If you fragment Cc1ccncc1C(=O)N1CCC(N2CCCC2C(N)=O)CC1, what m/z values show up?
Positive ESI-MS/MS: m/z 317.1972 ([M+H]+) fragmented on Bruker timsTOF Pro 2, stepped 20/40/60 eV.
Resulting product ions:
+++ (above 30% of base peak): 120.0450 [C7H6NO+], 317.1978 [C17H25N4O2+], 110.0969 [C7H12N+], 92.0502 [C6H6N+], 272.1763 [C16H22N3O+]
++ (5-30%): 203.1184 [C12H15N2O+], 70.0659 [C4H8N+], 127.0871 [C6H11N2O+]
+ (below 5%): 65.0394 [C5H5+]
